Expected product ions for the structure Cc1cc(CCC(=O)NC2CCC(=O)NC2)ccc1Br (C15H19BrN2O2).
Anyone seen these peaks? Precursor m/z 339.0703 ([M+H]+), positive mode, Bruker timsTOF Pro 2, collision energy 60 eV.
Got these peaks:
mz,intensity,formula
182.980,100,C8H8Br+
98.060,39,C5H8NO+
104.062,28,C8H8+
117.070,27,C9H9+
103.055,24,C8H7+
118.077,22,C9H10+
78.047,10,
70.066,4,C4H8N+
77.039,4,C6H5+
115.053,4,C9H7+
115.086,4,C5H11N2O+
91.055,3,C7H7+
116.060,2,C9H8+
